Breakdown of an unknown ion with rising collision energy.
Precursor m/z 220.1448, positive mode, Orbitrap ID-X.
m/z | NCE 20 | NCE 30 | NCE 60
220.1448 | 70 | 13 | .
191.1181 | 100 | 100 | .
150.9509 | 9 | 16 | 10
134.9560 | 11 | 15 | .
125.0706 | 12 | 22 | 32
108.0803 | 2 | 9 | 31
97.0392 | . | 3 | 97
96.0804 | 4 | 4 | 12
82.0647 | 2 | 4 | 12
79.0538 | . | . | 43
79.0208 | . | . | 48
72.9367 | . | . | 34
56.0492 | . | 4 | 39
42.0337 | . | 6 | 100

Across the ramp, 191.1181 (C11H15N2O+) is the base peak at the low end and 42.0337 (C2H4N+) at the high end.
Precursor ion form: [M+H-H2O]+. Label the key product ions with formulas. 191.1181 C11H15N2O+, 125.0706 C6H9N2O+, 108.0803 C7H10N+, 97.0392 C4H5N2O+, 96.0804 C6H10N+, 82.0647 C5H8N+, 79.0538 C6H7+, 56.0492 C3H6N+. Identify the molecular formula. C12H19N3O2. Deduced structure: CCn1cc2c(n1)C(O)CC1(CCNCC1)O2.
